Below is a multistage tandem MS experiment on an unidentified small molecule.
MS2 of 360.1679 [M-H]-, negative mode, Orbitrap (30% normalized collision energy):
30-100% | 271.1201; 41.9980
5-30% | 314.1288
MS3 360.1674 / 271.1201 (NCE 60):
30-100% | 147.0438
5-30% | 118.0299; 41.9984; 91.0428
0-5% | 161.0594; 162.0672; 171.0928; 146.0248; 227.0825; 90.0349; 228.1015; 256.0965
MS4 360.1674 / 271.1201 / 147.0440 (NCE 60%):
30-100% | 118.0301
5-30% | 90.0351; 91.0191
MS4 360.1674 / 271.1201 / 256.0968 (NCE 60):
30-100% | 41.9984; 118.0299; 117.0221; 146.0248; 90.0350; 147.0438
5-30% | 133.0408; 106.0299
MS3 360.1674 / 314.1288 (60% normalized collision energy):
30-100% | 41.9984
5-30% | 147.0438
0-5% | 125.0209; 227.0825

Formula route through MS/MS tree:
C17H22N5O4-, minus C3H7NO2 gives C14H15N4O2-, minus C7H10NO gives C7H5N3O-
C17H22N5O4-, minus C3H7NO2 gives C14H15N4O2-, minus CH3 gives C13H12N4O2-
C17H22N5O4-, minus H4N3 gives C17H18N2O4-
- So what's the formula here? C17H23N5O4
- Which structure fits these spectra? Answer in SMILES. CCOC(=O)NC1CCN(C(=O)c2cc(C)nc3c2c(=O)[nH]n3C)CC1
